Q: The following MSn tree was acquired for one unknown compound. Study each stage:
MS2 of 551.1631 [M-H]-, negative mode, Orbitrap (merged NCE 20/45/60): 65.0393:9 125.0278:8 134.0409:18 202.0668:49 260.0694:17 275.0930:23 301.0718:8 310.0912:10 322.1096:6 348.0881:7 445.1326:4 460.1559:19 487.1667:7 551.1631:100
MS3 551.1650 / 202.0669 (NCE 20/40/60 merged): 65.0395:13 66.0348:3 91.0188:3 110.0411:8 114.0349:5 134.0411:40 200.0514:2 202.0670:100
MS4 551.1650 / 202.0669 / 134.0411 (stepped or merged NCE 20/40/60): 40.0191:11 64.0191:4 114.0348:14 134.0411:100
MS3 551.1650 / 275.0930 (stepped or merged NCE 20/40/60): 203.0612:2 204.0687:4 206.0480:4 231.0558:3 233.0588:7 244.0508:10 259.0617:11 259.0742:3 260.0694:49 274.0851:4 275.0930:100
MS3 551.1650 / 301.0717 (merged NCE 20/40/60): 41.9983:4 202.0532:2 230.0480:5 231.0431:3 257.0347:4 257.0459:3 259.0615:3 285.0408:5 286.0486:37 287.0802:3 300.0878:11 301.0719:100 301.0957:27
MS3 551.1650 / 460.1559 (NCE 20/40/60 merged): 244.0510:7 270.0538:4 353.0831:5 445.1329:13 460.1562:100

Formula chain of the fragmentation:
C30H21F2N6O3-, minus C18H12FN5O2 gives C12H9FNO-
C30H21F2N6O3-, minus C14H10F2N2O2 gives C16H11N4O-
Formula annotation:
C30H22F2N6O3
Assign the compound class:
Benzenoids > Benzene and substituted derivatives > Anilides
Molecular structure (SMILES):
Cc1ccc(C(=O)Nc2ccc(Oc3cc4cnn(C)c4cc3-c3cn[nH]c3)c(F)c2)c(=O)n1-c1ccc(F)cc1
Identify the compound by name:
Merestinib
